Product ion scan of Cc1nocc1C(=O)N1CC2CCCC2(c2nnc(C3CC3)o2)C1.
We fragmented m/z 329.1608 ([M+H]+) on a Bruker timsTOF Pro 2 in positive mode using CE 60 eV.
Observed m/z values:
[77.0388,4]
[79.0538,4] [C6H7+]
[81.0703,6] [C6H9+]
[82.0292,100] [C4H4NO+]
[91.0544,4] [C7H7+]
[108.0808,6] [C7H10N+]
[109.0648,5]
[110.0240,20] [C5H4NO2+]
[110.0966,11] [C7H12N+]
[152.1191,5] [C8H14N3+]
[177.1026,16] [C10H13N2O+]
[191.1181,12] [C11H15N2O+]
Collision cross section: 177.9
